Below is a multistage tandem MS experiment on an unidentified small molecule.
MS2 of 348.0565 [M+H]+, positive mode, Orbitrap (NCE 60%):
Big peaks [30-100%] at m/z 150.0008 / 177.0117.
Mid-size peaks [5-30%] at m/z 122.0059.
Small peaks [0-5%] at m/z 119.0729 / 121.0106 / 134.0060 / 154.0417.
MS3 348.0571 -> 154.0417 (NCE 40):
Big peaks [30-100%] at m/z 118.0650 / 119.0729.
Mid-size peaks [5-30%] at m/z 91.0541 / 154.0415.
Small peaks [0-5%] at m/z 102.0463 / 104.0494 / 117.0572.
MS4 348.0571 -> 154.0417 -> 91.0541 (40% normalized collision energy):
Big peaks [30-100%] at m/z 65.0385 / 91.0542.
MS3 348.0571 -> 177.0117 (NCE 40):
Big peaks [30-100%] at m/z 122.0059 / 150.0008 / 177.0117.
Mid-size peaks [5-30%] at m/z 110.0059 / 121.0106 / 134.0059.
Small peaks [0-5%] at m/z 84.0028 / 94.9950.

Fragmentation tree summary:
C16H15ClN3O2S+ -(C8H6N2O2S)-> C8H9ClN+ -(CH2ClN)-> C7H7+
C16H15ClN3O2S+ -(C8H10ClNO)-> C8H5N2OS+
Formula	C16H14ClN3O2S
Smiles	O=C(NCC(O)c1cccc(Cl)c1)c1cn[nH]c1-c1ccsc1
